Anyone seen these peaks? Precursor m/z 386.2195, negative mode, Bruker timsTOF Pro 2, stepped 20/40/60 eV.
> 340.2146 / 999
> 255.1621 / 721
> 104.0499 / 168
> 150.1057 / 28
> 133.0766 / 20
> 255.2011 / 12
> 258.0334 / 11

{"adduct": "[M+HCOO]-", "formula": "C19H27N5O", "fragments": "340.2146 C19H26N5O-; 255.1621 C15H19N4-; 104.0499 C7H6N-", "rdbe": "9", "smiles": "CC(C)NC(=O)Nc1ccc(CNC2CCCc3c2cnn3C)cc1"}
